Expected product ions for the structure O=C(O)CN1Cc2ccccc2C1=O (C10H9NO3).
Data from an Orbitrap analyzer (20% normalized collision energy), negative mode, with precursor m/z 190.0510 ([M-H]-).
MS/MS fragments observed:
41.9981 <16%>
91.0548 <9%>
128.0500 <3%>
131.0371 <5%>
144.0448 <4%>
146.0605 <100%>
190.0503 <15%>
